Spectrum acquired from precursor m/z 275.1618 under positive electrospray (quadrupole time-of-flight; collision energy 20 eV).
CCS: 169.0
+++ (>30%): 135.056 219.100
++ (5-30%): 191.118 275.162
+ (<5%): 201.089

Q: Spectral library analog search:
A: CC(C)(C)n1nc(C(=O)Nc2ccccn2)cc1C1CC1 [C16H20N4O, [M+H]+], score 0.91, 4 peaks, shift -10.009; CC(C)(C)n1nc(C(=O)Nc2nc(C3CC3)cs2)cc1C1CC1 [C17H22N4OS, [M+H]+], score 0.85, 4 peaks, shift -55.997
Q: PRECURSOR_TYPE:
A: [M+H]+
Q: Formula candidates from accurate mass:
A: C13H18N6O (+1.1 ppm), C12H22F4O2 (-3.9 ppm), C18H20F2 (+4.4 ppm), C8H18F4N6 (+5.9 ppm), C17H22O3 (-8.6 ppm); 14 CHNOPSFCl formulas within 10 ppm
Q: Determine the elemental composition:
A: C13H18N6O
Q: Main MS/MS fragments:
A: 219.100 C9H11N6O+, 201.089 C9H9N6+, 191.118 C11H15N2O+, 135.056 C7H7N2O+
Q: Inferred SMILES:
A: CC(C)(C)n1nc(C(=O)Nc2nnc[nH]2)cc1C1CC1
Q: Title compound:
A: 1-tert-butyl-5-cyclopropyl-N-(4H-1,2,4-triazol-3-yl)-1H-pyrazole-3-carboxamide
